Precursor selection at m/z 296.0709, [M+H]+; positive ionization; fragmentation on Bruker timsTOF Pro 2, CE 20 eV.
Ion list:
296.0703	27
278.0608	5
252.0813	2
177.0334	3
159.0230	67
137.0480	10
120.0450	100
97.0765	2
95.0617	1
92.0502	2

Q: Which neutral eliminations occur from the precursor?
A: H2O (water) to 278.0608
Q: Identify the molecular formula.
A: C12H13N3O4S
Q: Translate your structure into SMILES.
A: Cc1nc(S(=O)(=O)Nc2ccc(C(=O)O)cc2)cn1C
